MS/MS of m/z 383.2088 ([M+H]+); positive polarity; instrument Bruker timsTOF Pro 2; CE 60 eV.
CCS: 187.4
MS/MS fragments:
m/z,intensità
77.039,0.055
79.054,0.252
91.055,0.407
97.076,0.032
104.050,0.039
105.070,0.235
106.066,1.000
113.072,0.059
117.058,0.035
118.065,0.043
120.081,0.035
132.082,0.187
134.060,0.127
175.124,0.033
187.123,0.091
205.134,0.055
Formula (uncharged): C21H26N4O3. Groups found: amide, alcohol, tertiary amine, benzene ring. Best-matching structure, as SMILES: c1(C(C(N)=O)N2CCN(C(C(N)=O)c3ccccc3)CC(O)C2)ccccc1.
